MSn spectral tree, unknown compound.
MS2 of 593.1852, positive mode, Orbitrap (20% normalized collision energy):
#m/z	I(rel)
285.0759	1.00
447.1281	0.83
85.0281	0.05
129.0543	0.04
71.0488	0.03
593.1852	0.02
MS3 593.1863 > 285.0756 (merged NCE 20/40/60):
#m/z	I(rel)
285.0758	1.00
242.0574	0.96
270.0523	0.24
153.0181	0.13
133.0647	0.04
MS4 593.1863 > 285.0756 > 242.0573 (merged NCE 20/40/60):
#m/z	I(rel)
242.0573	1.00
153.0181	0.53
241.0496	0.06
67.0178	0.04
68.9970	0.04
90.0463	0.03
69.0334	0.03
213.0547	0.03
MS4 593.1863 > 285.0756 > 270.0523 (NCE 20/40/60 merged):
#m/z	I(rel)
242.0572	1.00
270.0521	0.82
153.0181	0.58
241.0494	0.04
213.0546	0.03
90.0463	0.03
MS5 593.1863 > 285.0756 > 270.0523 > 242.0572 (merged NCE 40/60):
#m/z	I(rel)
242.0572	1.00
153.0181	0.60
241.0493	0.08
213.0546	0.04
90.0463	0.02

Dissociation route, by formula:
C28H33O14+ -(C12H20O9)-> C16H13O5+ -(C2H3O)-> C14H10O4+
C28H33O14+ -(C12H20O9)-> C16H13O5+ -(CH3)-> C15H10O5+ -(CO)-> C14H10O4+
Question: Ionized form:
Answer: [M+H]+
Question: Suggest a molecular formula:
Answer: C28H32O14
Question: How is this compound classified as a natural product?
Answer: Shikimates and Phenylpropanoids; Flavonoids; Flavones
Question: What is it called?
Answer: Linarin
Question: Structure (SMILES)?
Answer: COc1ccc(-c2cc(=O)c3c(O)cc(OC4OC(COC5OC(C)C(O)C(O)C5O)C(O)C(O)C4O)cc3o2)cc1
Question: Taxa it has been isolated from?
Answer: Buddleja officinalis, Cirsium japonicum, Chrysanthemum x morifolium, Buddleja globosa and others
